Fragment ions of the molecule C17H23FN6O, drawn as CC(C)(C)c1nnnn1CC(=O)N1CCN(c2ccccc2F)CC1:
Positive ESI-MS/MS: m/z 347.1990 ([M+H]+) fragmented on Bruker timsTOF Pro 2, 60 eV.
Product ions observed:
s (above 30% of base peak)	122.041 [C7H5FN+] 138.072 [C8H9FN+]
m (5-30%)	77.040 91.055 95.030 [C6H4F+] 109.045 [C7H6F+] 115.055 118.066 124.056 [C7H7FN+] 135.049 [C8H6FN+] 136.056 [C8H7FN+] 148.056 [C9H7FN+] 149.059 150.072 [C9H9FN+] 151.067 [C8H8FN2+] 162.072 [C10H9FN+] 163.068 [C9H8FN2+] 165.083 [C9H10FN2+] 177.083 [C10H10FN2+] 178.091 [C10H11FN2+]
Collision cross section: 180.8
